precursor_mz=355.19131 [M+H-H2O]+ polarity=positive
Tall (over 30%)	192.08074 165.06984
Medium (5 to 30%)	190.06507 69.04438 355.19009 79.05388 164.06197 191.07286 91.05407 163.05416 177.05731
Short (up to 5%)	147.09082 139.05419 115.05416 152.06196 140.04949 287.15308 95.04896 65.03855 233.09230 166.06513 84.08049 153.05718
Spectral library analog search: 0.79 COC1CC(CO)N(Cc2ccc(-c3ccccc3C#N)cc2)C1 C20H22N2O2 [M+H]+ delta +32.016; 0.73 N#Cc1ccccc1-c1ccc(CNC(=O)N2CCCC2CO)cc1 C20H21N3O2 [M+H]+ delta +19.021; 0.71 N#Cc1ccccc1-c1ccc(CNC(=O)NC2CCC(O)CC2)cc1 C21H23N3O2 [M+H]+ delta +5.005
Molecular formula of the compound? C23H24N4O
From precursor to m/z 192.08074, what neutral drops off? C9H13N3
Candidate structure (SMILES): N#Cc1ccccc1-c1ccc(CNC2CC(Cn3cccn3)CC2O)cc1
MS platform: Orbitrap ID-X, MSn scans merged into one pseudo-MS2
Energy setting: merged NCE 20/40/45/60
